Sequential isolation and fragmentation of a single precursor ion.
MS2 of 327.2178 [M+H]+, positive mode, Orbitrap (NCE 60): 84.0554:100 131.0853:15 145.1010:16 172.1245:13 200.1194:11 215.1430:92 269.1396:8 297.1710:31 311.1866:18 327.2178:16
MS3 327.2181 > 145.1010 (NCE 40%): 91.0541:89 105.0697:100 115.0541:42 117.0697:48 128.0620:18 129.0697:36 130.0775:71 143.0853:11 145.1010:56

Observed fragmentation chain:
C19H27N4O+ -(C8H14N4O)-> C11H13+
Formula: C19H26N4O
Smiles: Cn1nncc1CNC(=O)c1ccc2c(c1)C(C)(C)CCC2(C)C
